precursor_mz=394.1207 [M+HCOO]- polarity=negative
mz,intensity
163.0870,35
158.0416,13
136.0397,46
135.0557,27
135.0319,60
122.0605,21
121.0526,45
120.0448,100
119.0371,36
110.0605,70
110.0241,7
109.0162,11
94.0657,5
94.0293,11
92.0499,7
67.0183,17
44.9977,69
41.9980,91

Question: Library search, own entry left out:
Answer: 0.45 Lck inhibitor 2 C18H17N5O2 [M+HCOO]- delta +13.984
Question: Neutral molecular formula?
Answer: C17H17F2N3O3
Question: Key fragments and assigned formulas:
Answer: 136.0397 C7H6NO2-, 135.0319 C7H5NO2-, 120.0448 C7H6NO-, 110.0605 C6H8NO-, 41.9980 CNO-
Question: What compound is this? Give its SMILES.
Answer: CC(C(=O)Nc1cccc(OC(F)F)c1)n1nc2c(cc1=O)CCC2
Question: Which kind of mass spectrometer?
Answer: Orbitrap ID-X
Question: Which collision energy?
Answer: NCE 60
